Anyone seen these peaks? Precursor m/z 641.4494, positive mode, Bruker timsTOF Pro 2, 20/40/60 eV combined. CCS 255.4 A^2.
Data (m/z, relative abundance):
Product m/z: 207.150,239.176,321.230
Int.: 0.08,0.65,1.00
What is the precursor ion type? [2M+H]+. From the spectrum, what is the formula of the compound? C17H28N4O2. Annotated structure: COC1CCCCC1NC(=O)N1CCCC1Cn1ccnc1C.
